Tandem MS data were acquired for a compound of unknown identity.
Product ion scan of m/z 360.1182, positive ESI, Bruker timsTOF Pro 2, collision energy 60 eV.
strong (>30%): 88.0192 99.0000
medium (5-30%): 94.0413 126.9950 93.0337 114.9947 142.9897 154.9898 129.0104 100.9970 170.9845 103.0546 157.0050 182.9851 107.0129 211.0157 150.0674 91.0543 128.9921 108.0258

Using [M+H]+, the arithmetic 360.1182 - 1.0073 gives 359.1109 Da for M.
Taking C17H20ClF2NO3 from the 93 candidates at 10 ppm (+2.6 ppm error, RDBE 7).
So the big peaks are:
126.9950 C6H4ClO+, loss of C11H17F2NO2
114.9947 C5H4ClO+, loss of C12H17F2NO2
99.0000 C5H4Cl+, loss of C12H17F2NO3
93.0337 C6H5O+, loss of C11H16ClF2NO2
88.0192 C3H3FNO+, loss of C14H18ClFO2
Result: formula C17H20ClF2NO3, SMILES O=C(c1cc(Cl)c2c(c1)OCCCO2)N(CC(F)F)CC1CCC1
